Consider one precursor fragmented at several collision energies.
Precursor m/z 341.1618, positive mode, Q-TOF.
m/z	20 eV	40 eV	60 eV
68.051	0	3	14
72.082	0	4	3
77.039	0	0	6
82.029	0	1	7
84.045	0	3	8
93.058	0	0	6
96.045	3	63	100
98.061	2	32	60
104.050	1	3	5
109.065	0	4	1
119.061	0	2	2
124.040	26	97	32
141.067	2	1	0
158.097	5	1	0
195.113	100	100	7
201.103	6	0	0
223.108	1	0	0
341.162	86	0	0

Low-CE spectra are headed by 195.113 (C10H15N2O2+); high-CE spectra are headed by 96.045 (C5H6NO+).
{"adduct": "[M+H]+", "fragments": "195.113 C10H15N2O2+, 124.040 C6H6NO2+, 98.061 C5H8NO+, 96.045 C5H6NO+, 68.051 C4H6N+", "formula": "C18H20N4O3", "name": "2,4-dimethyl-N-[2-methyl-1-(3-phenyl-1,2,4-oxadiazol-5-yl)propyl]-1,3-oxazole-5-carboxamide", "smiles": "Cc1nc(C)c(C(=O)NC(c2nc(-c3ccccc3)no2)C(C)C)o1"}
